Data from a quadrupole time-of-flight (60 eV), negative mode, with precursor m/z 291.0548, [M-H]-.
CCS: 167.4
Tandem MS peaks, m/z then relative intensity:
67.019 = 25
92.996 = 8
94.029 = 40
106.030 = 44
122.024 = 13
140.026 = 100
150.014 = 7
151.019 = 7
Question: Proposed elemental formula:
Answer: C14H13ClN2O3
Question: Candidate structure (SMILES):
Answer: Cc1cc(Cl)ccc1NC(=O)CNC(=O)c1ccoc1
Question: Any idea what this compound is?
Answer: N-(4-chloro-2-methylphenyl)-2-[(furan-3-yl)formamido]acetamide
